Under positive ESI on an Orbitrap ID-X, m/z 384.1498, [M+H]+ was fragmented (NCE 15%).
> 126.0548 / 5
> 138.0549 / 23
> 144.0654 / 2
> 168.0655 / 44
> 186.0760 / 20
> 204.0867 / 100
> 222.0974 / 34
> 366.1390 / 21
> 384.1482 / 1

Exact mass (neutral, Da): 383.1428
Composition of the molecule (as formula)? C14H25NO11
Peak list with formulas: 222.0974 C8H16NO6+; 204.0867 C8H14NO5+; 168.0655 C8H10NO3+
Diagnostic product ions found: 204.0867 = HexNAc oxonium
Compute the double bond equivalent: 3
How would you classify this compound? Organic oxygen compounds / Organooxygen compounds
Library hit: N-acetyllactosamine
SMILES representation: CC(=O)NC1C(O)OC(CO)C(OC2OC(CO)C(O)C(O)C2O)C1O
